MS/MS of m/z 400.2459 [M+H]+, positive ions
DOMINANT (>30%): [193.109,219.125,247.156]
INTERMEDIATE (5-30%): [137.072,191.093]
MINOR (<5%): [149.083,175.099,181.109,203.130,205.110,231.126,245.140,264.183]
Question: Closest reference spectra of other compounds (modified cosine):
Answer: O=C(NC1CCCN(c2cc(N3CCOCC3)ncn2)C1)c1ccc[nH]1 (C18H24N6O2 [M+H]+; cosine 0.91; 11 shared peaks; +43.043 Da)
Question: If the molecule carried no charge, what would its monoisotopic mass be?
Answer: 399.2383
Question: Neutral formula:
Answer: C20H29N7O2
Question: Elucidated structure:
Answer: CC(C)c1cc(C(=O)NC2CCCN(c3cc(N4CCOCC4)ncn3)C2)n[nH]1
Question: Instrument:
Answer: Bruker timsTOF Pro 2
Question: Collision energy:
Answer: 60 eV
Question: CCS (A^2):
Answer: 206.3
